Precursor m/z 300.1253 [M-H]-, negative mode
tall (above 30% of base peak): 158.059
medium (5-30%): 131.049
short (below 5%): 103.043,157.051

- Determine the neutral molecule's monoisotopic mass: 301.1327
- Formula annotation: C18H15N5
- Which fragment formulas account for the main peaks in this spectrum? 158.059 C8H6N4-; 103.043 C7H5N-
- Which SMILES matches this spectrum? c1ccnc2c(CNc3cccc(-c4nnc[nH]4)c3)cccc12
- MS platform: Bruker timsTOF Pro 2
- CE: 40 eV
- CCS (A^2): 178.3
